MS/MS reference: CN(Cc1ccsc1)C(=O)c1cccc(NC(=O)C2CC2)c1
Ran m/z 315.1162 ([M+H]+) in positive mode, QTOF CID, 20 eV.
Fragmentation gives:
LOW ABUNDANCE (<5%): 216.0479 [C12H10NOS+] 284.0742 [C16H14NO2S+]
LESS ABUNDANT (5-30%): 201.1023 [C12H13N2O+] 231.1131 [C13H15N2O2+] 247.0905 [C13H15N2OS+]
ABUNDANT (>30%): 97.0110 [C5H5S+] 188.0708 [C11H10NO2+] 315.1166 [C17H19N2O2S+]
CCS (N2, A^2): 178.2
